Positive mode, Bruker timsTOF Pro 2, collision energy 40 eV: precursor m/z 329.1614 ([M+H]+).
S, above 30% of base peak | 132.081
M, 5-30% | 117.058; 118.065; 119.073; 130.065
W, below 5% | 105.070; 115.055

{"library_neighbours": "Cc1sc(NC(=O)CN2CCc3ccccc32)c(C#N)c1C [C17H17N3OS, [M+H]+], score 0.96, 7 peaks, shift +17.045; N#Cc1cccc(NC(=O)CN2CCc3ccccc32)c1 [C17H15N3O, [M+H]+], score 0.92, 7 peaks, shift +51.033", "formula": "C17H20N4O3", "fragments": "132.081 C9H10N+, 130.065 C9H8N+, 119.073 C8H9N+, 118.065 C8H8N+, 117.058 C8H7N+", "name": "ethyl 5-[2-(2,3-dihydro-1H-indol-1-yl)acetamido]-1-methyl-1H-pyrazole-4-carboxylate", "smiles": "CCOC(=O)c1cnn(C)c1NC(=O)CN1CCc2ccccc21"}
